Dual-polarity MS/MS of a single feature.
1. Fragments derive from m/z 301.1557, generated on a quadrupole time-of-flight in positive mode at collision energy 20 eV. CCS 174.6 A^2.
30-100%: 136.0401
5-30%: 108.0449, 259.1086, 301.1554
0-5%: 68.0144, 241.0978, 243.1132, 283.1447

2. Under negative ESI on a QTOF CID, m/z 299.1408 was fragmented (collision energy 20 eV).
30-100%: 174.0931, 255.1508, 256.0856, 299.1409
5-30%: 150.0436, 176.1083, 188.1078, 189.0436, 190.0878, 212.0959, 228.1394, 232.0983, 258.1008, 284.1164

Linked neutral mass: 300.1484 from 301.1557 as [M+H]+; 300.1481 from 299.1408 as [M-H]-
Empirical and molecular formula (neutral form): C17H20N2O3. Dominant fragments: from the [M+H]+ precursor, 259.1086 C14H15N2O3+; 136.0401 C7H6NO2+; 108.0449 C6H6NO+. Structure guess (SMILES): CC(C)c1cc(NC(=O)c2conc2C2CC2)c(C)cc1O.
